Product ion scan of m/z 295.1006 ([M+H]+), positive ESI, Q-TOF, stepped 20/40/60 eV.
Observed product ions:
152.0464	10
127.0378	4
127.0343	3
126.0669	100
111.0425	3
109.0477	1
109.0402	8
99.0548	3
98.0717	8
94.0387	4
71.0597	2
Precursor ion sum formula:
C13H13F2N4O2+
Neutral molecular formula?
C13H12F2N4O2
Candidate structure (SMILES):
Cn1ccnc(NC(=O)NCc2cc(F)ccc2F)c1=O
